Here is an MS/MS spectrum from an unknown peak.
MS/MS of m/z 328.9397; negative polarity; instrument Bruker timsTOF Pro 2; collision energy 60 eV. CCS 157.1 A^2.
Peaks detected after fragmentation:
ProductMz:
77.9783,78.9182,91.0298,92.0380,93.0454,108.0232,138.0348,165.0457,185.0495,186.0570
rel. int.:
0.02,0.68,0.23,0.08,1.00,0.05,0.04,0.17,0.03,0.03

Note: [M-H]- assumed; M = 328.9397 + 1.0073 = 329.9470 Da.
Elemental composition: C11H8BrFN2O2S, -1.2 ppm, RDBE 8.
Annotated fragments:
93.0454 C5H5N2-, loss of C6H2BrFO2S
92.0380 C5H4N2-, loss of C6H3BrFO2S
91.0298 C5H3N2-, loss of C6H4BrFO2S
78.9182 Br-, loss of C11H7FN2O2S; bromide
Fragmentation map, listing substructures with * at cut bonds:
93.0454 *Nc1cccnc1
92.0380 *Nc1cccnc1
91.0298 *Nc1cccnc1
The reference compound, O=S(=O)(Nc1cccnc1)c1ccc(F)c(Br)c1, has the formula C11H8BrFN2O2S.
Alternative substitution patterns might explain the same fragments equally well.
